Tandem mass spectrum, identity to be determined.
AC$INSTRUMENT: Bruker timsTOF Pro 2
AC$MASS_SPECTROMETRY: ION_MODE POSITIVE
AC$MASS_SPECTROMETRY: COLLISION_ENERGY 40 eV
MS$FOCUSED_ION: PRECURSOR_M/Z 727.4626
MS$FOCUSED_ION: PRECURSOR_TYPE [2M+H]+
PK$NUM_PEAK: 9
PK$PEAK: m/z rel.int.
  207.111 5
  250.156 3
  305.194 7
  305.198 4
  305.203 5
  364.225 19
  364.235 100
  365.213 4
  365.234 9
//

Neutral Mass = 363.2270
Precursor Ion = C36H59N10O6+
Fragments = 364.235 C18H30N5O3+, 305.198 C16H25N4O2+
Formula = C18H29N5O3
Rdbe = 7
Groups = amide, tertiary amine, piperazine, pyrazole
Smiles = CCn1nc(C(=O)N2CCN(CC(=O)NC)CC2)c2c1C(C)OC(C)C2
